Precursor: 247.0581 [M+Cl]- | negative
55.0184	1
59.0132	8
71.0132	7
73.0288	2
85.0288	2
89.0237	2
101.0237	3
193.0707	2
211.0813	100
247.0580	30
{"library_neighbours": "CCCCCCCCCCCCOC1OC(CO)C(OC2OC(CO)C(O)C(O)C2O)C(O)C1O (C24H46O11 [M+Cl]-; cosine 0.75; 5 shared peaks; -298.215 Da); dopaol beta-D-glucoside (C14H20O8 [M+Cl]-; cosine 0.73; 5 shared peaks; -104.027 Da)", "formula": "C7H16O7", "fragments": "211.0813 C7H15O7-; 101.0237 C4H5O3-; 71.0132 C3H3O2-; 59.0132 C2H3O2-", "class": "Organooxygen compounds", "np_class": "Carbohydrates / Saccharides", "name": "Perseitol", "smiles": "OCC(O)C(O)C(O)C(O)C(O)CO", "reported_from": "Scurrula fusca", "instrument": "Orbitrap ID-X", "collision_energy": "NCE 15/20/60 merged"}
